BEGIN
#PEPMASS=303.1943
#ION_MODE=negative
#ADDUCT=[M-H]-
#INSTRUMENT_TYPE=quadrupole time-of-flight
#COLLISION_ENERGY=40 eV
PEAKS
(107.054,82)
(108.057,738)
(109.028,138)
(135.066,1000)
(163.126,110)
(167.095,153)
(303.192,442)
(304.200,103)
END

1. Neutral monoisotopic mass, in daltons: 304.2012
2. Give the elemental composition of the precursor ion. C15H23N6O-
3. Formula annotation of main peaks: 167.095 C7H11N4O-, 163.126 C10H15N2-, 108.057 C5H6N3-
4. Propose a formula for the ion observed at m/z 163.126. C10H15N2-
5. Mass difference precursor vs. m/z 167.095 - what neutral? C8H12N2
6. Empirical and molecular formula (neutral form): C15H24N6O
7. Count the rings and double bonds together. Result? 7
8. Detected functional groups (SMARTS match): methoxy, tertiary amine, pyrrolidine, pyrazole
9. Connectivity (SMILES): COC1CN(Cc2cnn(CC(C)C)c2)CC1c1c[nH]nn1
